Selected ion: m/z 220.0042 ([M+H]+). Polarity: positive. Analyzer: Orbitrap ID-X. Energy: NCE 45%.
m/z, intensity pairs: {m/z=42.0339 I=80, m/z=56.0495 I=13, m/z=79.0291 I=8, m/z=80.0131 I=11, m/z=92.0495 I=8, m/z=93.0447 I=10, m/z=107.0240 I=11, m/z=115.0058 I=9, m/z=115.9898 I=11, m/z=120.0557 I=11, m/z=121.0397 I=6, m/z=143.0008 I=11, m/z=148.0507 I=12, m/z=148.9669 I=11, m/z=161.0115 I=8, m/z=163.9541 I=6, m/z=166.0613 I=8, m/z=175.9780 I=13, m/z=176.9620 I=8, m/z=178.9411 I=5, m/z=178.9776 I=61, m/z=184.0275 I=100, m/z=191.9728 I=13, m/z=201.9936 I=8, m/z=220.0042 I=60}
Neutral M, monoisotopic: 218.9966. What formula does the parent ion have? C7H8Cl2N3O+. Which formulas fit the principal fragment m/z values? 184.0275 C7H7ClN3O+; 178.9776 C5H5Cl2N2O+; 175.9780 C5H4Cl2N3+; 56.0495 C3H6N+; 42.0339 C2H4N+. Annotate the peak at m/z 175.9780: C5H4Cl2N3+. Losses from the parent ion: ClH (hydrogen chloride) to 184.0275. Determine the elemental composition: C7H7Cl2N3O. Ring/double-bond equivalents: 5. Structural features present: aniline nitrogen, aryl chloride. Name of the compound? 5,8-DICHLORO-3,4-DIHYDRO-4-METHYL-2H-PYRIDAZINO[4,5-B][1,4]OXAZINE. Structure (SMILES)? CN1CCOc2c(Cl)nnc(Cl)c21.
